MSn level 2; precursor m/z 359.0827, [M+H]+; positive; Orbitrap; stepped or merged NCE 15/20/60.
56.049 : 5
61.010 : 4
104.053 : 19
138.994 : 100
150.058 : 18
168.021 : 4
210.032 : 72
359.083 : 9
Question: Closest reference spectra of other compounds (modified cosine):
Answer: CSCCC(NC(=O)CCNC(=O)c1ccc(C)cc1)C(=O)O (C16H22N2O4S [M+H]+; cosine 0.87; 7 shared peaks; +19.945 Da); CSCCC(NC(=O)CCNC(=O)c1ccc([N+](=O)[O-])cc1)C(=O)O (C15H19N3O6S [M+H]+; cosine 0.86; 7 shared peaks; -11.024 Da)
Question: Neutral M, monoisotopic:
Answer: 358.0754
Question: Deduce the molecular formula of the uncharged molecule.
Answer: C15H19ClN2O4S
Question: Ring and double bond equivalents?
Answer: 7
Question: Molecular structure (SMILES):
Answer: N(C(=O)CCNC(=O)c1ccc(Cl)cc1)C(CCSC)C(=O)O
